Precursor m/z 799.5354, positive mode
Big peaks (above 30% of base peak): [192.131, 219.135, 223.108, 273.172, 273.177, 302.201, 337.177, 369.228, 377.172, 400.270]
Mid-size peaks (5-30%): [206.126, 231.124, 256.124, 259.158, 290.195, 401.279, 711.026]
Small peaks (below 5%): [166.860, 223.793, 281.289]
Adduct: [2M+H]+
Formula: C22H33N5O2
Smiles: Cc1nc2c(c(C)nn2C)c(C)c1CC(=O)N1CCN(C)C2(CCOCC2)CC1
Instrument: Bruker timsTOF Pro 2
Collision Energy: 60 eV
Ccs: 267.2
